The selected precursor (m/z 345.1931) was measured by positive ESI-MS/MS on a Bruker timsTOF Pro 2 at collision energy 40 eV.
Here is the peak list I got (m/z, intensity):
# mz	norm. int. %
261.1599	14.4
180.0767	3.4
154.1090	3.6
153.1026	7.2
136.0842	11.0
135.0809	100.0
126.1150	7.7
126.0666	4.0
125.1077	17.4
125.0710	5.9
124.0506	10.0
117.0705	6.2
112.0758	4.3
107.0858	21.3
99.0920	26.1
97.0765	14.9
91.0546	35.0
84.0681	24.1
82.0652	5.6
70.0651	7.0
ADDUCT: [M+H]+
FORMULA: C18H24N4O3
NAME: 1-{4-[(5-methyl-1,2,4-oxadiazol-3-yl)methyl]piperazin-1-yl}-2-(3-methylphenoxy)propan-1-one
SMILES: Cc1cccc(OC(C)C(=O)N2CCN(Cc3noc(C)n3)CC2)c1
